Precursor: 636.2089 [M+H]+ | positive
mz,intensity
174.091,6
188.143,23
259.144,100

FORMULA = C29H32F3N5O6S
FRAGMENTS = 259.144 C15H19N2O2+, 188.143 C13H18N+, 174.091 C11H12NO+
SMILES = Cc1cc(N2C(=O)NC(=O)C2(C)C)cc(C)c1CCS(=O)(=O)N1CCC2(CC1)N=C(c1ccc(OC(F)(F)F)cc1)NC2=O
INSTRUMENT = Orbitrap ID-X
COLLISION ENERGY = NCE 45%
